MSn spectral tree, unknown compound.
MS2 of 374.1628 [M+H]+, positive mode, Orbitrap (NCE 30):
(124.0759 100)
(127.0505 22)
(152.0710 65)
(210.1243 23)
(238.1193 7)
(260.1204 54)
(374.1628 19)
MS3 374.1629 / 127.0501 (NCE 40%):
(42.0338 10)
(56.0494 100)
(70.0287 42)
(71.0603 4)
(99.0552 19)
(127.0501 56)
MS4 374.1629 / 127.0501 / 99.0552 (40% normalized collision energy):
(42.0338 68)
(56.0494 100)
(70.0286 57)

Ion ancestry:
C18H21FN5O3+, minus C13H14FN3O gives C5H7N2O2+, minus CO gives C4H7N2O+
{"formula": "C18H20FN5O3", "name": "1-(2-{3-[3-(4-fluorophenyl)-1,2,4-oxadiazol-5-yl]piperidin-1-yl}acetyl)imidazolidin-2-one", "smiles": "O=C(CN1CCCC(c2nc(-c3ccc(F)cc3)no2)C1)N1CCNC1=O"}
